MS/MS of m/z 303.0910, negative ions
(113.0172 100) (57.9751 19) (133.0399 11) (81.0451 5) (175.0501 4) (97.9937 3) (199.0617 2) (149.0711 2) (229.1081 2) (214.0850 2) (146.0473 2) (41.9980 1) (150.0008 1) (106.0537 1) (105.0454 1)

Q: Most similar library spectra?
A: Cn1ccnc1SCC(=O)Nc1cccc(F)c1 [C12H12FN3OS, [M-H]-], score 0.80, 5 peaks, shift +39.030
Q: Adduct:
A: [M-H]-
Q: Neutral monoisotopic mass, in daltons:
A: 304.0994
Q: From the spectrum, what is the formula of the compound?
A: C14H16N4O2S
Q: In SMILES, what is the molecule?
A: CC(=O)Nc1ccc(NC(=O)CSc2nccn2C)cc1
Q: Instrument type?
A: Orbitrap ID-X
Q: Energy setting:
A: 60% (normalized)
